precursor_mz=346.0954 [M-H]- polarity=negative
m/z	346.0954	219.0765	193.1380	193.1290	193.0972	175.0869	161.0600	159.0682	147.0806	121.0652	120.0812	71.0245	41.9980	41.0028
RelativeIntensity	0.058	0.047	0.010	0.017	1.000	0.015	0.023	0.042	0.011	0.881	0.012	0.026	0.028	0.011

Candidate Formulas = C13H16F3N5OS (-0.3 ppm), C12H27Cl2N3S2 (+1.0 ppm), C17H18ClN3O3 (-2.9 ppm), C10H17F4N5O2S (-3.6 ppm); 40 CHNOPSFCl formulas within 5 ppm
Formula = C17H18ClN3O3
Diagnostic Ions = 41.9980 = cyanate
Smiles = Cc1cccc(OCC(=O)NNC(=O)Nc2cccc(Cl)c2)c1C
Instrument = Orbitrap ID-X
Collision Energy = 20% (normalized)
